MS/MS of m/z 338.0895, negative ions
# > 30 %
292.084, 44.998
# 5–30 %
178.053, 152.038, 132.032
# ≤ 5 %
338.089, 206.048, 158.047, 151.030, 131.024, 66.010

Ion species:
[M+HCOO]-
Candidate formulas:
C7H12F5N5O2 (+0.6 ppm), C11H16FNO7 (+0.7 ppm), C12H15ClF3N3 (+2.2 ppm), C12H12FN5O3 (-3.8 ppm); 18 CHNOPSFCl formulas within 5 ppm
Molecular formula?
C12H12FN5O3
Loss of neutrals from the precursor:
CH2O2 (formic acid from the adduct) to 292.084
Resolved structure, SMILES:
C#CC1(CO)OC(n2cnc3c(N)nc(F)nc32)CC1O
Identify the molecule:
Islatravir
Which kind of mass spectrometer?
Orbitrap ID-X
Which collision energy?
stepped or merged NCE 15/20/60
